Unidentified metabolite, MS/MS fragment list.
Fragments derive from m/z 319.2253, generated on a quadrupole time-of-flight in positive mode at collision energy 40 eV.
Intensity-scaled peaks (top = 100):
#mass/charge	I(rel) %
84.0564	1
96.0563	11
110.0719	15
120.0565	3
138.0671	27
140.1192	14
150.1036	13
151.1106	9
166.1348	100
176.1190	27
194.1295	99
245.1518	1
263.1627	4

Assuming [M+H]+, what neutral mass results? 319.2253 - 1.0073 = 318.2180 Da.
Accurate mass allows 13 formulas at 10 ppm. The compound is C16H26N6O (+3.8 ppm, 7 rings plus double bonds).
Major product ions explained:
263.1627 C12H19N6O+, loss of butene (C4H8)
194.1295 C10H16N3O+, loss of C6H11N3
176.1190 C10H14N3+, loss of C6H13N3O
166.1348 C9H16N3+, loss of C7H11N3O
150.1036 C8H12N3+, loss of C8H15N3O
140.1192 C7H14N3+, loss of C9H13N3O
96.0563 C4H6N3+, loss of C12H21N3O
Fragment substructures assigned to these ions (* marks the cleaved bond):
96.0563 *C(C)n1cncn1
Everything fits CC(C(=O)Nc1cc(C(C)(C)C)nn1C(C)(C)C)n1cncn1, a C16H26N6O molecule.
